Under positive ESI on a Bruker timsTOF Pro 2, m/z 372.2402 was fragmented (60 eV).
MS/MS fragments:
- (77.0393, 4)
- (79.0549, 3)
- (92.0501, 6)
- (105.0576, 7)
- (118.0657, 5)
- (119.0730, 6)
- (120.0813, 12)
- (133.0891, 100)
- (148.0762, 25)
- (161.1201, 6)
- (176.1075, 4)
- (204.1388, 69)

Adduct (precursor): [M+H]+
Which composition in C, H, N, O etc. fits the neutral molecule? C20H29N5O2
Precursor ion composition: C20H30N5O2+
Hydrogen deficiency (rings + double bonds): 9
2D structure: CCCCN(CC)c1ccc(C(=O)N2CCOC(c3nc(C)n[nH]3)C2)cc1
Which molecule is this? N-butyl-N-ethyl-4-[2-(3-methyl-1H-1,2,4-triazol-5-yl)morpholine-4-carbonyl]aniline
